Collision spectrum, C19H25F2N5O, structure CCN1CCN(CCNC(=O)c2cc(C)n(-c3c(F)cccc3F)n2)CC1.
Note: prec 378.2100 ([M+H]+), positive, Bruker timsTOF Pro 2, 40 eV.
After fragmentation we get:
[84.0812, 3] "C5H10N+" / [115.1236, 2] "C6H15N2+" / [141.1393, 5] "C8H17N2+" / [220.0688, 44] "C11H8F2N3+" / [221.0528, 32] "C11H7F2N2O+" / [264.0949, 100] "C13H12F2N3O+"
